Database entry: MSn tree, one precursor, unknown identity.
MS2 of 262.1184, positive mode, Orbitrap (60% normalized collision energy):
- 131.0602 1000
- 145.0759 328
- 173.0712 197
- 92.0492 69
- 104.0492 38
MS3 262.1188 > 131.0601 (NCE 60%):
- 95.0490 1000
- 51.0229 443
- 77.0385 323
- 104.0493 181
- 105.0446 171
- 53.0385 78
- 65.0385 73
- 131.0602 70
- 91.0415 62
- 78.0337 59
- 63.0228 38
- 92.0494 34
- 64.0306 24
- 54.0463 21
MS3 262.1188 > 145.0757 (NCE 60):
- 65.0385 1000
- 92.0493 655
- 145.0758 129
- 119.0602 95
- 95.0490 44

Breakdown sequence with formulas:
C13H16N3O3+ -(C5H9NO3)-> C8H7N2+
C13H16N3O3+ -(C4H7NO3)-> C9H9N2+
Question: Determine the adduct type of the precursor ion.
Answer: [M+H]+
Question: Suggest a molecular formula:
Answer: C13H15N3O3
Question: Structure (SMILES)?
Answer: CC(NC(=O)CCc1nc2ccccc2[nH]1)C(=O)O
